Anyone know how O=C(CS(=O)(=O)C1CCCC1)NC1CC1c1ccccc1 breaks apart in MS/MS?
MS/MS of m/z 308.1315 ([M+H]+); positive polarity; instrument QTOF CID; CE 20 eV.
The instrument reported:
91.056 6
115.054 5
117.070 92
131.086 4
132.080 3
134.097 100
175.100 35
176.108 14
Ion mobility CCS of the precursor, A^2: 176.3
